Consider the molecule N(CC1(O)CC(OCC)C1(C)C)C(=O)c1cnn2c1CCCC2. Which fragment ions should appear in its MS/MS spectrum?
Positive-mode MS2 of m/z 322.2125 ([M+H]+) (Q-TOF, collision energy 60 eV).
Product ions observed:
Ion at 149.0716, int. 100 "C8H9N2O+" | Ion at 121.0402, int. 15 "C6H5N2O+" | Ion at 94.0662, int. 7 "C6H8N+" | Ion at 81.0454, int. 4 "C4H5N2+" | Ion at 121.0767, int. 4 "C7H9N2+" | Ion at 123.0921, int. 4 "C7H11N2+" | Ion at 108.0332, int. 3 "C5H4N2O+" | Ion at 77.0392, int. 2 "C6H5+"
